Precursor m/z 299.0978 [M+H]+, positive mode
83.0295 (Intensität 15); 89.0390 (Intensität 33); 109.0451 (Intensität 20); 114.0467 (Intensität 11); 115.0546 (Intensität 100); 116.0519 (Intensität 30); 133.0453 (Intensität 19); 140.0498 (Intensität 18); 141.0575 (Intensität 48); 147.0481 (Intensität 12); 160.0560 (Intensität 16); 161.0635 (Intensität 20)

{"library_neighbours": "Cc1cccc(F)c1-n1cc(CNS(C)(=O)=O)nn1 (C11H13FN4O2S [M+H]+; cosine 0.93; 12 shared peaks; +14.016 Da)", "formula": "C12H15FN4O2S", "diagnostic_ions": "109.0451 = fluorobenzyl", "groups": "sulfonamide, benzene ring, aryl fluoride", "smiles": "n1(-c2c(C)cccc2F)cc(CNS(=O)(=O)CC)nn1", "name": "N-{[1-(2-fluoro-6-methylphenyl)-1H-1,2,3-triazol-4-yl]methyl}ethane-1-sulfonamide", "instrument": "Bruker timsTOF Pro 2", "collision_energy": "60 eV", "ccs": "165.3"}
